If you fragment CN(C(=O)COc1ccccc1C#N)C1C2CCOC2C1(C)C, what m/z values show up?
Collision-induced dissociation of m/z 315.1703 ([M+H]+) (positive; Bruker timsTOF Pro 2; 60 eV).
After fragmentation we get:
{"x": [77.0388, 79.0546, 81.0697, 83.0497, 91.0544, 95.0860, 97.0648, 102.0345, 104.0504, 105.0705, 107.0862, 125.0968],
 "height": [35, 62, 17, 31, 100, 18, 27, 33, 15, 21, 31, 14]}
